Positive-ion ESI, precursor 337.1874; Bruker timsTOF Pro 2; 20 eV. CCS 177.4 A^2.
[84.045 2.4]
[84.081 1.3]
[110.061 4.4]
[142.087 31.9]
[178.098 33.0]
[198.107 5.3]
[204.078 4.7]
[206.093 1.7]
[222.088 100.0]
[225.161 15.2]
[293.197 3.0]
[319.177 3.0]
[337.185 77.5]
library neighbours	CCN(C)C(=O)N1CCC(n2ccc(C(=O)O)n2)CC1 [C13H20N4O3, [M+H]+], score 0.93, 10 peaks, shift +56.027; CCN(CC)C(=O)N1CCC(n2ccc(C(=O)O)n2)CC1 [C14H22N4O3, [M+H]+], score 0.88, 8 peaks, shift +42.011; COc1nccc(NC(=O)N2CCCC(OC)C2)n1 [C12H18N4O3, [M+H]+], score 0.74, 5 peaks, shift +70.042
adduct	[M+H]+
candidate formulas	C16H24N4O4 (+1.1 ppm), C18H31Cl2F (+4.3 ppm), C15H29ClN2O4 (-4.3 ppm); 29 CHNOPSFCl formulas within 10 ppm
formula	C16H24N4O4
fragments	225.161 C12H21N2O2+, 222.088 C10H12N3O3+, 204.078 C10H10N3O2+, 178.098 C9H12N3O+, 142.087 C7H12NO2+
groups	carboxylic acid; urea; piperidine; morpholine; pyrazole
smiles	CC1CN(C(=O)N2CCC(n3ccc(C(=O)O)n3)CC2)CC(C)O1
